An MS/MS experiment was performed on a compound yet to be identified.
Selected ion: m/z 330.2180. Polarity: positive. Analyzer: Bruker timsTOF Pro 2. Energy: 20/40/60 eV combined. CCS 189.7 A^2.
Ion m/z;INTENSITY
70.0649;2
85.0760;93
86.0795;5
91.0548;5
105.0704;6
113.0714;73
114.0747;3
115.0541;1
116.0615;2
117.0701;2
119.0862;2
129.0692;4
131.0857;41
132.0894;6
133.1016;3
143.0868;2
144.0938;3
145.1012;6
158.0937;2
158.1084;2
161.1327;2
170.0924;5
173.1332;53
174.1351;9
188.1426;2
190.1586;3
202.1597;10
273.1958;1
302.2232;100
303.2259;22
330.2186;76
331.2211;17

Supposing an [M+H]+ ion, M works out to 330.2180 - 1.0073 = 329.2107 Da.
Tolerance 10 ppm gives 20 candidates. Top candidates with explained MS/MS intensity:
C19H27N3O2 +1.2 ppm, 87%
C9H25F2N9O2 +2.4 ppm, 69%
C9H28FN9OS -4.4 ppm, 68%
C12H24FN9O +5.9 ppm, 89%
Coverage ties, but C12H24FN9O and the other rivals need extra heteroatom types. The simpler C19H27N3O2 is right (+1.2 ppm; RDBE 8).
Sub-formulas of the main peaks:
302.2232 C18H28N3O+, loss of carbon monoxide (CO)
202.1597 C14H20N+, loss of C5H8N2O2
173.1332 C13H17+, loss of C6H11N3O2
131.0857 C10H11+, loss of C9H17N3O2
113.0714 C5H9N2O+, loss of C14H19NO
105.0704 C8H9+, loss of C11H19N3O2
85.0760 C4H9N2+, loss of C15H19NO2
Structural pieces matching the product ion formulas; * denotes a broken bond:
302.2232 *CN(CCN*)CC(=O)N1CCC(c2ccc(C)cc2)C1(C)C
173.1332 *CCC(c1ccc(C)cc1)C(*)(C)C
131.0857 *CCC(*)c1ccc(C)cc1
113.0714 *CN1CCNC(=O)C1
Final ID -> Cc1ccc(C2CCN(C(=O)CN3CCNC(=O)C3)C2(C)C)cc1 | C19H27N3O2
